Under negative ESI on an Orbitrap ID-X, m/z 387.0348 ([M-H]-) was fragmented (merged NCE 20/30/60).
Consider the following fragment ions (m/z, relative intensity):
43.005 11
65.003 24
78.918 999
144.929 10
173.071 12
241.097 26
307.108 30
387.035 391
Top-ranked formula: C18H17BrN2O3
SMILES: O=C(Nc1ccc2c(c1)N(C(=O)C1CC1)CCC2)c1ccc(Br)o1
